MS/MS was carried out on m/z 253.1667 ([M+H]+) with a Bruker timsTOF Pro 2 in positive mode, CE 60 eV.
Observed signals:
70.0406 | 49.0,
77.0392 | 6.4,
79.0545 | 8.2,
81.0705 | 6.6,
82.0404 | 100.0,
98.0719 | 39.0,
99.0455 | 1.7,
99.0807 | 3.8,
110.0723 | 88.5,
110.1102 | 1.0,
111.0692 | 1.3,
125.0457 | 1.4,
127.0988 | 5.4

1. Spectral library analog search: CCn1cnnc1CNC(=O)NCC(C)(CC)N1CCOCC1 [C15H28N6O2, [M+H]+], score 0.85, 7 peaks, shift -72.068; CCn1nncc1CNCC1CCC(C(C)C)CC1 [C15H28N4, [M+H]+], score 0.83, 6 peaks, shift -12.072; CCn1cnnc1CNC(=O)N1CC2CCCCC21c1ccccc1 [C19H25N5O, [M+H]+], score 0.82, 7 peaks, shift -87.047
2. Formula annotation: C12H20N4O2
3. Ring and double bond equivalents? 5
4. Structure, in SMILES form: CCn1ncnc1CNC(=O)C1CCCOC1C
